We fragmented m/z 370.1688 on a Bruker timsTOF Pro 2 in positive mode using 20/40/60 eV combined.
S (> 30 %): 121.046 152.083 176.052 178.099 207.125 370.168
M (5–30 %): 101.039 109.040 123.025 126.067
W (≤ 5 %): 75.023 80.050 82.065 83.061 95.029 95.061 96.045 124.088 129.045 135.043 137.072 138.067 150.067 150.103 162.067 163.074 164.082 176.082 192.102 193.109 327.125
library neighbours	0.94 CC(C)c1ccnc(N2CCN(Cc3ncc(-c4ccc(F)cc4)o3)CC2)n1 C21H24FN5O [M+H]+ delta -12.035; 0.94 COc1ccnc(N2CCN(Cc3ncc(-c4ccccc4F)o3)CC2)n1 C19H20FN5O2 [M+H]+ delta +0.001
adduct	[M+H]+
formula	C19H20FN5O2
fragments	327.125 C17H16FN4O2+; 176.052 C10H7FNO+; 109.040 C5H5N2O+; 82.065 C5H8N+
rdbe	12
smiles	COc1ccnc(N2CCN(Cc3ncc(-c4ccc(F)cc4)o3)CC2)n1
name	2-(4-{[5-(4-fluorophenyl)-1,3-oxazol-2-yl]methyl}piperazin-1-yl)-4-methoxypyrimidine
